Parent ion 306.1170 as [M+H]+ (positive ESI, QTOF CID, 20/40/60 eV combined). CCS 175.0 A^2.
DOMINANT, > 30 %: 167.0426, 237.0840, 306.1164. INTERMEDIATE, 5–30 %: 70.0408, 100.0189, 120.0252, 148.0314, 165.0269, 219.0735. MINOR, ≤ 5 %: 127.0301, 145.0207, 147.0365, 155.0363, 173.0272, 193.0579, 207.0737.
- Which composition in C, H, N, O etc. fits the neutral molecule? C14H13F2N5O
- Which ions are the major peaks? 237.0840 C12H11F2N2O+; 219.0735 C12H9F2N2+; 167.0426 C8H5F2N2+; 165.0269 C8H3F2N2+; 70.0408 C2H4N3+
- State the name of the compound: 3,5-difluoro-4-{3-hydroxy-3-[(1H-1,2,3-triazol-1-yl)methyl]pyrrolidin-1-yl}benzonitrile
- Enter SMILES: N#Cc1cc(F)c(N2CCC(O)(Cn3ccnn3)C2)c(F)c1
